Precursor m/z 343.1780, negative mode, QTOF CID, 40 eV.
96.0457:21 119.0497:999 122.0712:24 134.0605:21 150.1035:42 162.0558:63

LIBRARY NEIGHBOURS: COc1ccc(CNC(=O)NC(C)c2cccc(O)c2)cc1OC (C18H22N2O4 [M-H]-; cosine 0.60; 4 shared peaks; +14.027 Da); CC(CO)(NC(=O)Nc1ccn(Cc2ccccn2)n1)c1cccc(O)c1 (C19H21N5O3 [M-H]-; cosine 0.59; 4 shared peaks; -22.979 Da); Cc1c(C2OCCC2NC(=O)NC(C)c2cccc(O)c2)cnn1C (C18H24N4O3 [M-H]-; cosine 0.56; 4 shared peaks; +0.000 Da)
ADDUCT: [M-H]-
CANDIDATE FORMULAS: C18H24N4O3 (+1.3 ppm), C11H21FN10O2 (+5.7 ppm), C16H31F3S2 (+9.7 ppm); 44 CHNOPSFCl formulas within 10 ppm
FORMULA: C18H24N4O3
SMILES: CCn1cc(C2CN(C(=O)NC(C)c3cccc(O)c3)CCO2)cn1
